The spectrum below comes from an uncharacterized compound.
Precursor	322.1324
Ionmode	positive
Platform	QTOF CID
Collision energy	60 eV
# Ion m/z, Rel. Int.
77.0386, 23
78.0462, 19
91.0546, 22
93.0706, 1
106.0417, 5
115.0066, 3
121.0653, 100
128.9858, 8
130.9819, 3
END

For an [M+H]+ ion, the uncharged species has mass 322.1324 - 1.0073 = 321.1251 Da.
Mass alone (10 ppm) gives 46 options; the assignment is C16H20ClN3O2, error +2.2 ppm, RDBE 8.
Assigned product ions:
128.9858 C4H2ClN2O+, loss of C12H19NO
121.0653 C8H9O+, loss of C8H12ClN3O; methoxybenzyl
91.0546 C7H7+, loss of C9H14ClN3O2; benzyl/tropylium
78.0462 C6H6+, loss of C10H15ClN3O2
77.0386 C6H5+, loss of C10H16ClN3O2; phenyl
Pretty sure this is 4-chloro-N,1-diethyl-N-[(4-methoxyphenyl)methyl]-1H-pyrazole-5-carboxamide, C16H20ClN3O2, SMILES CCN(Cc1ccc(OC)cc1)C(=O)c1c(Cl)cnn1CC.
